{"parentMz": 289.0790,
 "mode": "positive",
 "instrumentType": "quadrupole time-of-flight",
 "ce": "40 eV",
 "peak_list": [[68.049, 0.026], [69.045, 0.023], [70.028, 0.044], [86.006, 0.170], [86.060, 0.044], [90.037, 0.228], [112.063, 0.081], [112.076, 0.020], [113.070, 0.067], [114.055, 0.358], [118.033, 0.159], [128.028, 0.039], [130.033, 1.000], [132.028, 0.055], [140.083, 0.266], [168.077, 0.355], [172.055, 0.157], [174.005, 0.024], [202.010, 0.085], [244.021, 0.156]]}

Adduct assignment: [M+H]+. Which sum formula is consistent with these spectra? C10H16N4O2S2. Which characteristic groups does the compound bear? amide, aniline nitrogen, thioether, morpholine. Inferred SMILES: CN(C)C(=O)CSc1nnc(N2CCOCC2)s1. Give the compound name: N,N-dimethyl-2-{[5-(morpholin-4-yl)-1,3,4-thiadiazol-2-yl]sulfanyl}acetamide.
